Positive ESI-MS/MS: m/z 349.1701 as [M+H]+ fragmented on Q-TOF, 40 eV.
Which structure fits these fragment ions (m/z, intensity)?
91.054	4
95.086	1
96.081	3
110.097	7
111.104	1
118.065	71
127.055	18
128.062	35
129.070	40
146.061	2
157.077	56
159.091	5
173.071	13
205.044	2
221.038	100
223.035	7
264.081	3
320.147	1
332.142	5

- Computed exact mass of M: 348.1620
- Give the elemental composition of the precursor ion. C17H25N4O2S+
- Determine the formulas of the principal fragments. 332.142 C17H22N3O2S+, 221.038 C10H9N2O2S+, 159.091 C10H11N2+, 157.077 C10H9N2+, 110.097 C7H12N+
- Interpret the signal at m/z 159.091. C10H11N2+
- What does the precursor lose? H3N (ammonia) to 332.142
- Chemical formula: C17H24N4O2S
- How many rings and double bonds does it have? 8
- Substructures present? primary amine, sulfonamide, benzene ring, piperidine, pyrazole
- SMILES: Cc1ccc(-n2cc(S(=O)(=O)N3CCCC(C(C)N)C3)cn2)cc1
- What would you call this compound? 1-(1-{[1-(4-methylphenyl)-1H-pyrazol-4-yl]sulfonyl}piperidin-3-yl)ethan-1-amine
